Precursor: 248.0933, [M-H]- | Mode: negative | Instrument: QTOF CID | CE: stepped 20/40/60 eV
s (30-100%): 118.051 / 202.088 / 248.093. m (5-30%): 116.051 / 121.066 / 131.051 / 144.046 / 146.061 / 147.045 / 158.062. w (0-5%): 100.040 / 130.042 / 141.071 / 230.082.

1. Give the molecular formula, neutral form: C13H15NO4
2. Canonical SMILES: CC(O)(CNC(=O)C1Cc2ccccc21)C(=O)O
